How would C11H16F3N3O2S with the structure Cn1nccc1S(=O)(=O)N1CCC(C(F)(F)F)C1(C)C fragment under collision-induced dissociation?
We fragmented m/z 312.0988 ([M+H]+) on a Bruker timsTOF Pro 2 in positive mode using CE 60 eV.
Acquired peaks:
77.0387[4.7] = C6H5+
79.9807[4.8] = H2NO2S+
81.0455[54.3]
82.0532[17.8] = C4H6N2+
82.0656[12.2] = C5H8N+
83.0608[100.0] = C4H7N2+
91.0357[7.3] = C4H5F2+
91.0560[5.0]
95.0615[24.7]
96.0565[18.3]
96.0819[17.2] = C6H10N+
97.0407[12.2]
109.0453[18.1]
128.0877[7.9] = C7H11FN+
145.0068[5.1] = C4H5N2O2S+
152.0686[31.4] = C6H9F3N+
Ion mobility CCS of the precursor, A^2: 160.6
